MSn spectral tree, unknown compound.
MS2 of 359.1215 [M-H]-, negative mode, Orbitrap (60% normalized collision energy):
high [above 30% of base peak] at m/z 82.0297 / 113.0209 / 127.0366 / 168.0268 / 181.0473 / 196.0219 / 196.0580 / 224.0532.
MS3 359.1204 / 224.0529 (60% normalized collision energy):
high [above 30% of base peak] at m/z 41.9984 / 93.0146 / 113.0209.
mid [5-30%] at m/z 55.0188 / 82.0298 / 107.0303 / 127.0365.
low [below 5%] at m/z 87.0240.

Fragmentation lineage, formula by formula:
C19H17F2N2O3-, minus C8H9NO gives C11H8F2NO2-
1. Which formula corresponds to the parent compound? C19H18F2N2O3
2. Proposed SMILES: O=C(NCc1cc(F)cc(F)c1)C1CC(=O)N(c2ccc(OC)cc2)C1
3. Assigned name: N-[(3,5-difluorophenyl)methyl]-1-(4-methoxyphenyl)-5-oxopyrrolidine-3-carboxamide
